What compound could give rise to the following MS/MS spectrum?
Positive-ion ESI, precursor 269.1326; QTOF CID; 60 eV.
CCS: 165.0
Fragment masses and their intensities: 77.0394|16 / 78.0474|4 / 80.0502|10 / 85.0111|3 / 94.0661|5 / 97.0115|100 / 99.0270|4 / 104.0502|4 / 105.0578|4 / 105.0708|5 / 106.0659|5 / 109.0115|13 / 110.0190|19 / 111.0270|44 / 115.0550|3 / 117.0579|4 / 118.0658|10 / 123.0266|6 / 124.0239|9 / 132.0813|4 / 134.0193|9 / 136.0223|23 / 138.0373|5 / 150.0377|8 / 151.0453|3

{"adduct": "[M+H]+", "formula": "C13H20N2O2S", "smiles": "CNC(=O)CCN1CC(C)OC(c2ccsc2)C1"}
